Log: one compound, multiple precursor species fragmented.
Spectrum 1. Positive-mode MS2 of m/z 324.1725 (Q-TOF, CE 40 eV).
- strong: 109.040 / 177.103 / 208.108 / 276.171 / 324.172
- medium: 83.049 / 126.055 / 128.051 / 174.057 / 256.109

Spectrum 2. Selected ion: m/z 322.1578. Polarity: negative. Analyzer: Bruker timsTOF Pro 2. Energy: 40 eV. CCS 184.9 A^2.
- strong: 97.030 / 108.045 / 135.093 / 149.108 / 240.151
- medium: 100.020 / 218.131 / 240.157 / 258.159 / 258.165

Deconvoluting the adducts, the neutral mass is 323.1652 from 324.1725 as [M+H]+; 323.1651 from 322.1578 as [M-H]-.
1. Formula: C16H22FN3O3
2. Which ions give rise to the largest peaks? from the [M+H]+ precursor, 276.171 C15H22N3O2+, 256.109 C11H15FN3O3+, 208.108 C10H14N3O2+, 177.103 C10H13N2O+, 109.040 C5H5N2O+
3. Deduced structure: Cn1nc(C2CCCC2)cc1C(=O)N1CCC(C(F)C(=O)O)C1
